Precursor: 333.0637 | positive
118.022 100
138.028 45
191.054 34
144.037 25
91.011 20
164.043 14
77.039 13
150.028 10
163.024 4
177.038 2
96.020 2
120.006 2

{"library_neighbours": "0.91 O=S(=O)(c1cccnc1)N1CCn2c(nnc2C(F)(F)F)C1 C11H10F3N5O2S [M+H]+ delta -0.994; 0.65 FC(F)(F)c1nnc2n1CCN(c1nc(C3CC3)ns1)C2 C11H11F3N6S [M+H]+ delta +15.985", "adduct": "[M+H]+", "candidate_formulas": "C15H13N2O5P (+0.6 ppm), C12H11F3N4O2S (+2.8 ppm), C17H8N4O4 (+5.6 ppm), C11H19ClF2N2OS2 (-9.4 ppm); 98 CHNOPSFCl formulas within 10 ppm", "formula": "C12H11F3N4O2S", "name": "7-(benzenesulfonyl)-3-(trifluoromethyl)-5H,6H,7H,8H-[1,2,4]triazolo[4,3-a]pyrazine", "smiles": "O=S(=O)(c1ccccc1)N1CCn2c(nnc2C(F)(F)F)C1", "instrument": "Bruker timsTOF Pro 2", "collision_energy": "60 eV", "ccs": "165.9"}
